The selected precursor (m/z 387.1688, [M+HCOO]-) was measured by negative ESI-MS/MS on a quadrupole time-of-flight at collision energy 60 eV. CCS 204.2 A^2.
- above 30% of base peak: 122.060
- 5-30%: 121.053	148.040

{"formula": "C18H22N4O3", "smiles": "n1cc(C2C(C(=O)Nc3cc(C)ccc3O)CCC(=O)N2C)cn1C"}
